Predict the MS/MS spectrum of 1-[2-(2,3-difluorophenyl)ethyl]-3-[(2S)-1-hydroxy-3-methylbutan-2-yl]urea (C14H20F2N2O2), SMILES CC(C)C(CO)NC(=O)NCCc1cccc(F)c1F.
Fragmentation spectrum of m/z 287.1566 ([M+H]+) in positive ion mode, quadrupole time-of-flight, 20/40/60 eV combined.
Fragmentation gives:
- +++ (above 30% of base peak): 104.108
- ++ (5-30%): 69.070	141.052
- + (below 5%): 101.039	287.157
Ion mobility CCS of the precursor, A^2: 160.5
